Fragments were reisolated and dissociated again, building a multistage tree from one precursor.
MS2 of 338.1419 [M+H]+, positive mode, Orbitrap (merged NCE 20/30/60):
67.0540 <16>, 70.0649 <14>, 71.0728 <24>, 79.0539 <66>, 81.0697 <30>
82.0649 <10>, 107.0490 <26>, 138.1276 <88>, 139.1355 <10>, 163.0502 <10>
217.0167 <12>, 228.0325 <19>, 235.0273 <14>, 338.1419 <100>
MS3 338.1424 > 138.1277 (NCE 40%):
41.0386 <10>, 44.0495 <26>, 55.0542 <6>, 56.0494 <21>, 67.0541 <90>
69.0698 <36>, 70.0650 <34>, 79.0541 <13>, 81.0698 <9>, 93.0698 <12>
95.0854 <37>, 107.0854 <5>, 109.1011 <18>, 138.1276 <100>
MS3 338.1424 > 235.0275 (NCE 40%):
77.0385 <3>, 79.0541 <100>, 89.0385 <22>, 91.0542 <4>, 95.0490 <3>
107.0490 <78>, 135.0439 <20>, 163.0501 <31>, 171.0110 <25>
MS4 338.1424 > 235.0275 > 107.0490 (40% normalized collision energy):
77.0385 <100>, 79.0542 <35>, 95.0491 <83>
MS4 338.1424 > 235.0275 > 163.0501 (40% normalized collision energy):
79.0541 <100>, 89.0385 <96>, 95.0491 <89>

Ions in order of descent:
C17H24NO4S+ -(C8H8O4S)-> C9H16N+
FORMULA	C17H23NO4S
SMILES	O=C(O)Cc1cccc(S(=O)(=O)N2CCC(C3CCCC3)C2)c1
